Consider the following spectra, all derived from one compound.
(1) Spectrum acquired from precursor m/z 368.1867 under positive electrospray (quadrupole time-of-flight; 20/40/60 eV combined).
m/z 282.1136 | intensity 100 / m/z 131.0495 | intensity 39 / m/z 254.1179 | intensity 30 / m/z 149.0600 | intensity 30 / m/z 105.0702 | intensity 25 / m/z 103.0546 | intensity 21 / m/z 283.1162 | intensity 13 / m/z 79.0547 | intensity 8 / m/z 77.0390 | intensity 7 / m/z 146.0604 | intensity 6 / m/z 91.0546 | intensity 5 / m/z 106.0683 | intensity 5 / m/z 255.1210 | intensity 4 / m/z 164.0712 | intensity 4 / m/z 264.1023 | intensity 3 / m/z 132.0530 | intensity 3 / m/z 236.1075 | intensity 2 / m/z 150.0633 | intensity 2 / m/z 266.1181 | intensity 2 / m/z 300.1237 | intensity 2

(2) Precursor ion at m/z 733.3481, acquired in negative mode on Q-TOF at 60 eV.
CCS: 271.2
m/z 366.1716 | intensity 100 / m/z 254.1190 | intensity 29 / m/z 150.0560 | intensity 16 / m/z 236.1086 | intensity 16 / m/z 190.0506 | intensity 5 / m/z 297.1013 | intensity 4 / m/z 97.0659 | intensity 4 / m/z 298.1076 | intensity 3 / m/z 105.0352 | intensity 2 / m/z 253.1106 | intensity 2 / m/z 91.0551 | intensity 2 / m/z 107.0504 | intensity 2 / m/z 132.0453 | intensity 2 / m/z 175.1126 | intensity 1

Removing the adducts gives 367.1794 from 368.1867 as [M+H]+, 367.1777 from 733.3481 as [2M-H]-.
- Empirical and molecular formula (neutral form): C22H25NO4
- Write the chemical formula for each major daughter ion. from the [M+H]+ precursor, 282.1136 C17H16NO3+; 254.1179 C16H16NO2+; 149.0600 C9H9O2+; 131.0495 C9H7O+; 105.0702 C8H9+
- Compound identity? 3-{2-[2-(cyclopentyloxy)-2-phenylacetamido]ethyl}benzoic acid
- Connectivity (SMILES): O=C(O)c1cccc(CCNC(=O)C(OC2CCCC2)c2ccccc2)c1
